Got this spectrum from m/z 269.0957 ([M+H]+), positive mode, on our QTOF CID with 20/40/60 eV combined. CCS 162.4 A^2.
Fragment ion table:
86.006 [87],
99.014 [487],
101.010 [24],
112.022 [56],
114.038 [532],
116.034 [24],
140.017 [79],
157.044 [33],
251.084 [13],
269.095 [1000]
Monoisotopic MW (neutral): 268.0882. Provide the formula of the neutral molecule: C12H16N2O3S. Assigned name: 3-(2-ethyl-1,3-thiazole-5-amido)cyclopentane-1-carboxylic acid. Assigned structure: CCc1ncc(C(=O)NC2CCC(C(=O)O)C2)s1.
